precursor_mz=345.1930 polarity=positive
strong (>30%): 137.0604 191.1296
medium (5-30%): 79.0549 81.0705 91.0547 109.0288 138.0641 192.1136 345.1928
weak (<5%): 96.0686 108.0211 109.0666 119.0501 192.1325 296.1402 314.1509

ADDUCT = [M+H]+
CANDIDATE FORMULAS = C11H24N10OS (+0.6 ppm), C15H25FN4O4 (-0.8 ppm), C18H24N4O3 (+2.6 ppm), C15H28N4O3S (-7.2 ppm); 42 CHNOPSFCl formulas within 10 ppm
FORMULA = C18H24N4O3
FRAGMENTS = 192.1136 C10H14N3O+; 191.1296 C10H15N4+; 137.0604 C8H9O2+; 109.0288 C6H5O2+; 91.0547 C7H7+
SMILES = CCCc1occc1C(=O)NC1CCC(=O)N(C)C1c1ccnn1C
INSTRUMENT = Bruker timsTOF Pro 2
COLLISION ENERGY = stepped 20/40/60 eV
CCS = 184.7
